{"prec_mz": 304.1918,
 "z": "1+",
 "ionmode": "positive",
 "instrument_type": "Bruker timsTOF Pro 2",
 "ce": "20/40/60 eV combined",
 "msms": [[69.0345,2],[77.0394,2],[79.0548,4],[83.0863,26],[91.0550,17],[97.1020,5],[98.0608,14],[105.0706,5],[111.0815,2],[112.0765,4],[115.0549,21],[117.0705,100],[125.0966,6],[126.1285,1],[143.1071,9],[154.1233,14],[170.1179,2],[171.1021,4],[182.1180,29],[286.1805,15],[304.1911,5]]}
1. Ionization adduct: [M+H]+
2. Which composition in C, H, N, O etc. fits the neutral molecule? C18H25NO3
3. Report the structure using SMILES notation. CC(C)CC(C)(CC(=O)O)C(=O)N1CCC1c1ccccc1
